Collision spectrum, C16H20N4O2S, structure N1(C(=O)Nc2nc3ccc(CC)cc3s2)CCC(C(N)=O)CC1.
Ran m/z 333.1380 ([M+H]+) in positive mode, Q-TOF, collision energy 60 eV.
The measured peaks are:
HIGH, > 30 %:
205.044 [C10H9N2OS+] 190.020 [C9H6N2OS+] 177.012 [C8H5N2OS+] 162.026 [C8H6N2S+] 150.001 112.076 [C6H10NO+] 84.081 [C5H10N+]
MID, 5–30 %:
178.033
CCS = 181.4
